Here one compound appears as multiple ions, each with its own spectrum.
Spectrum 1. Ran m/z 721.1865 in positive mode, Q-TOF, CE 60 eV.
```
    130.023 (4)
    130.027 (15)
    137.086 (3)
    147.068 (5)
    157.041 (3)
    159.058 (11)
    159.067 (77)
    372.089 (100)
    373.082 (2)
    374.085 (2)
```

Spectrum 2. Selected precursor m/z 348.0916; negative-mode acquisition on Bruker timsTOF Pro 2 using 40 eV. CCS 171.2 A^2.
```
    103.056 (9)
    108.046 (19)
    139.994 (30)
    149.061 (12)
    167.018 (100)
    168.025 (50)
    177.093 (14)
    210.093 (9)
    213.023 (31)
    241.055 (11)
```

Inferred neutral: 349.0986 from 721.1865 as [2M+Na]+; 349.0989 from 348.0916 as [M-H]-
FORMULA	C17H19NO5S
FRAGMENTS	from the [M-H]- precursor, 213.023 C9H9O4S-, 168.025 C8H8O2S-, 167.018 C8H7O2S-, 139.994 C6H4O2S-, 108.046 C6H6NO-
SMILES	CCOc1ccccc1NS(=O)(=O)c1ccc(CCC(=O)O)cc1
